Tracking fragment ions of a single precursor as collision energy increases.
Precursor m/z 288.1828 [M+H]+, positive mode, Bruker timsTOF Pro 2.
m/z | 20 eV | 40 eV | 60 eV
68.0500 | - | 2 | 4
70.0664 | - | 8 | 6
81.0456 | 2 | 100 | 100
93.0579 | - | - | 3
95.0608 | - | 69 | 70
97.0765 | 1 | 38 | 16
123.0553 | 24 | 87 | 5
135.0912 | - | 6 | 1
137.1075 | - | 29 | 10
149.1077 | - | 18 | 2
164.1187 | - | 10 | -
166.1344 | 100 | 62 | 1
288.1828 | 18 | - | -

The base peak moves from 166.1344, C9H16N3+, at the lowest energy to 81.0456, C4H5N2+, at the highest.
1. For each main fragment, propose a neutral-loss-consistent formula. 166.1344 C9H16N3+; 149.1077 C9H13N2+; 137.1075 C8H13N2+; 123.0553 C6H7N2O+; 97.0765 C5H9N2+; 95.0608 C5H7N2+; 81.0456 C4H5N2+
2. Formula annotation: C15H21N5O
3. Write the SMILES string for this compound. Cc1cc(C2CCCN(C(=O)CCc3c[nH]cn3)C2)[nH]n1
